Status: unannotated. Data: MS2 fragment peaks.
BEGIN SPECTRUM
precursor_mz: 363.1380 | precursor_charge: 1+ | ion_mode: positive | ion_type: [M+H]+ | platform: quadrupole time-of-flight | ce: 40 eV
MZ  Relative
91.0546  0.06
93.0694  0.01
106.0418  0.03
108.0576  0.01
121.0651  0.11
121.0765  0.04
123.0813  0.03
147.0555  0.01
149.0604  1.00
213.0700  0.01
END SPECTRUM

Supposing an [M+H]+ ion, M works out to 363.1380 - 1.0073 = 362.1307 Da.
At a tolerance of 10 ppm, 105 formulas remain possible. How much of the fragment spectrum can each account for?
C11H22N8O2S2 0.0 ppm, 100%
C19H18N6S -1.8 ppm, 100%
C18H22N2O4S +1.9 ppm, 99%
Fragment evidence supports C18H22N2O4S and C19H18N6S equally; accepted formula C18H22N2O4S at +1.9 ppm with RDBE 9.
Annotated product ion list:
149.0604 C9H9O2+, loss of C9H14N2O2S
121.0765 C7H9N2+, loss of C11H14O4S
121.0651 C8H9O+, loss of C10H14N2O3S
106.0418 C7H6O+, loss of C11H17N2O3S
91.0546 C7H7+, loss of C11H16N2O4S
Substructure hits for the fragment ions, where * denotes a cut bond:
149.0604 *C(=O)c1ccc(C)c(OC)c1
121.0765 *Nc1ccc(N*)c(C)c1
121.0651 *c1ccc(C)c(OC)c1
In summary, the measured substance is CCS(=O)(=O)Nc1ccc(NC(=O)c2ccc(C)c(OC)c2)cc1C, of composition C18H22N2O4S.
